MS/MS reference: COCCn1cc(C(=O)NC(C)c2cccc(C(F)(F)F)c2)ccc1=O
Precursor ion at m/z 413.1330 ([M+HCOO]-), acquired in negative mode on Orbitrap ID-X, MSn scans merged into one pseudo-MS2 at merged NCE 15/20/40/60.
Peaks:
40.0191 7
41.9983 9
44.9977 7
51.0239 6
92.0505 22
93.0345 4
94.0298 57
120.0455 54
145.0270 69
199.0249 8
214.0485 6
367.1273 100
